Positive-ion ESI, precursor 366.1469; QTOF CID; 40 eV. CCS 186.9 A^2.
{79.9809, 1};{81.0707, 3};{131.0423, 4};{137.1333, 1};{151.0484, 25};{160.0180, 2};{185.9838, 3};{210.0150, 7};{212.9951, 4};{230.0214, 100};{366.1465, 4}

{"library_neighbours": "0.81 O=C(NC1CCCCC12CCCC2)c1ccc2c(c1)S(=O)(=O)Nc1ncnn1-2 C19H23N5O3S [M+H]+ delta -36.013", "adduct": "[M+H]+", "candidate_formulas": "C17H20FN3O5 (+2.5 ppm), C15H22F3N3O2S (+3.1 ppm), C11H22F3N3O7 (-3.7 ppm), C15H20ClN7O2 (+8.0 ppm), C11H25ClFN3O7 (+8.5 ppm); 85 CHNOPSFCl formulas within 10 ppm", "formula": "C15H22F3N3O2S", "smiles": "CC1(C)C2CCC1(C)C(NS(=O)(=O)c1cnn(CC(F)(F)F)c1)C2"}
